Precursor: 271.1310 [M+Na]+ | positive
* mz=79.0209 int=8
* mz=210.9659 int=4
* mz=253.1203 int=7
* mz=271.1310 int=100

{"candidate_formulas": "C8H20N6OS (-0.6 ppm), C15H20O3 (+2.2 ppm), C13H22F2S (+3.0 ppm); 4 CHNOPSFCl formulas within 5 ppm", "formula": "C15H20O3", "fragments": "253.1203 C15H18NaO2+", "class": "Prenol lipids / Terpene lactones", "smiles": "C12CCC3(C)OC3C13OC(=O)C(=C)C3CCC2C", "name": "Arteannuin B", "reported_from": "Artemisia annua, Artemisia carvifolia, Artemisia apiacea", "instrument": "Orbitrap ID-X", "collision_energy": "NCE 20"}
